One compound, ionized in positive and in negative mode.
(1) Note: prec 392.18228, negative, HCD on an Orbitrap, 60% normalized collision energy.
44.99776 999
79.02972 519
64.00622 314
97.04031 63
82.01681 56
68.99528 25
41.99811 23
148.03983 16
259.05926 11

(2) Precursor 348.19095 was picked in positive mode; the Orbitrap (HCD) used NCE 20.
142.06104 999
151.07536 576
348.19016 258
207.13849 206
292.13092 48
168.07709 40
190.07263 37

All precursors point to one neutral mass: 347.1841 from 392.18228 as [M+HCOO]-, 347.1837 from 348.19095 as [M+H]+.
1. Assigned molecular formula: C18H25N3O4
2. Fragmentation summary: from the [M+H]+ precursor, 151.07536 C9H11O2+, 142.06104 C5H8N3O2+
3. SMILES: O=C(NC(C)c1ccc(OCCCC)c(OC)c1)c1cc(=O)[nH]n1C
